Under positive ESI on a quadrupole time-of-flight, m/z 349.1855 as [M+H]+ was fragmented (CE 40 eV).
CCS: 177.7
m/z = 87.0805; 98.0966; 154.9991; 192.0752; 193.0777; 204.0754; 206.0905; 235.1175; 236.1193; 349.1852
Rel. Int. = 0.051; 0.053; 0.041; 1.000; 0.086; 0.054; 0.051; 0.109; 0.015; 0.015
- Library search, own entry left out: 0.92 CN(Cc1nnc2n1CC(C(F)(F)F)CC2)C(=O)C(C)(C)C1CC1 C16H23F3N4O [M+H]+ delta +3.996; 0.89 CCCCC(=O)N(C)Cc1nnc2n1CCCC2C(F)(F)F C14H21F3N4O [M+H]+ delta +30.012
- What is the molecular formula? C15H23F3N4O2
- Label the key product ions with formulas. 235.1175 C9H14F3N4+; 204.0754 C8H9F3N3+; 192.0752 C7H9F3N3+
- Rings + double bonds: 5
- Output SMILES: CCCC(OC)C(=O)N(C)Cc1nnc2n1CC(C(F)(F)F)CC2
- Common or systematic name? 2-methoxy-N-methyl-N-{[6-(trifluoromethyl)-5H,6H,7H,8H-[1,2,4]triazolo[4,3-a]pyridin-3-yl]methyl}pentanamide
